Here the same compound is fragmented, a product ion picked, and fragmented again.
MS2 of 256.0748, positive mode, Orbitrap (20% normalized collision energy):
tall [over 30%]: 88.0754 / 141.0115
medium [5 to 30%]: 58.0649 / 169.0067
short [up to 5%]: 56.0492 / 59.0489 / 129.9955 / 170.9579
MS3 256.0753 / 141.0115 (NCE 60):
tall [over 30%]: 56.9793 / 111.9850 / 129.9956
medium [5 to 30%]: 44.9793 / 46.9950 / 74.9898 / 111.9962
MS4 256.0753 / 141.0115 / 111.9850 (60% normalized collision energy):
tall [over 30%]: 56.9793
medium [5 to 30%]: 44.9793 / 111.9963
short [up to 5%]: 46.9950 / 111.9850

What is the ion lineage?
C10H14N3O3S+, minus C5H9NO2 gives C5H5N2OS+, minus CH3N gives C4H2NOS+
{"adduct": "[M+H]+", "formula": "C10H13N3O3S", "smiles": "COCCN1CN(C(=O)c2cscn2)CC1=O"}
